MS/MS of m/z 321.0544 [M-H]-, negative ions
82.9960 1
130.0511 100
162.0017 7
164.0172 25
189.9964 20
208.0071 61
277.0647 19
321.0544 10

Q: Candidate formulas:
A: C12H16F2N2O2S2 (-1.4 ppm), C14H14N2O5S (-2.1 ppm), C20H12F2S (-3.4 ppm), C11H15ClF4O4 (+6.8 ppm), C12H11FN6O2S (-9.8 ppm); 91 CHNOPSFCl formulas within 10 ppm
Q: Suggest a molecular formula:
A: C14H14N2O5S
Q: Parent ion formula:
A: C14H13N2O5S-
Q: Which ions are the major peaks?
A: 189.9964 C9H4NO2S-, 164.0172 C8H6NOS-, 130.0511 C5H8NO3-
Q: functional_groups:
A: carboxylic acid, amide, morpholine, thiophene
Q: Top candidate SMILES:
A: O=C(O)C1COCCN1C(=O)Cc1coc(-c2cccs2)n1
Q: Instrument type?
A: Bruker timsTOF Pro 2
Q: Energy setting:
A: stepped 20/40/60 eV
Q: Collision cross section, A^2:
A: 179.2
